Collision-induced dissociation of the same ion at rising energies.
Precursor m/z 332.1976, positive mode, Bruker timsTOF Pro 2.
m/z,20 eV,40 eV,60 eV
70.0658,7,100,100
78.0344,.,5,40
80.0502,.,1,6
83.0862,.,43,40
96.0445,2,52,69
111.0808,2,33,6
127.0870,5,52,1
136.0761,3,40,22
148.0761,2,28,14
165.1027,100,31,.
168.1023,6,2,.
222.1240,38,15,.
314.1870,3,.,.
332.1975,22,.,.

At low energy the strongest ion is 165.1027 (C9H13N2O+), but at high energy 70.0658 (C4H8N+) outgrows it.
Q: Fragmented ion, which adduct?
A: [M+H]+
Q: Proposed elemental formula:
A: C18H25N3O3
Q: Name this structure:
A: 2-cyclopentyl-N-{2-oxo-2-[3-(pyridin-2-yloxy)pyrrolidin-1-yl]ethyl}acetamide
Q: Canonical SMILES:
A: O=C(CC1CCCC1)NCC(=O)N1CCC(Oc2ccccn2)C1
